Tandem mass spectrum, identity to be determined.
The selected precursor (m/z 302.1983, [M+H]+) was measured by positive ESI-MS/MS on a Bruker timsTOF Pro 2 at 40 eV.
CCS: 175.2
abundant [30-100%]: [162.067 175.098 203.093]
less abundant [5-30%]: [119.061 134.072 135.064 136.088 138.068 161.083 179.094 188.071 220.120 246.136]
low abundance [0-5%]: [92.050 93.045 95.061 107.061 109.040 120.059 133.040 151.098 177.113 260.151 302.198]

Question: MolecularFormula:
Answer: C16H23N5O
Question: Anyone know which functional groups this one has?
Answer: amide; imidazole; pyrazole
Question: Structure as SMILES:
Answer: C=CCC(CC)NC(=O)c1c(C)nn(C)c1-n1ccnc1C
